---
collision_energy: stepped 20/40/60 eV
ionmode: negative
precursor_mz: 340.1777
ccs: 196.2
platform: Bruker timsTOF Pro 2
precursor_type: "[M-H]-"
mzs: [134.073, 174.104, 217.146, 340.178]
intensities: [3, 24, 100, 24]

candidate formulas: C18H23N5O2 (-0.6 ppm), C16H22F3N5 (+6.6 ppm), C12H25F2N5O4 (-7.3 ppm); 29 CHNOPSFCl formulas within 10 ppm
formula: C18H23N5O2
precursor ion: C18H22N5O2-
groups: amide, pyrrolidine
smiles: Cc1cc(CC(=O)N2CC(c3nc(C4CC4)n[nH]3)C(C3CC3)C2)no1
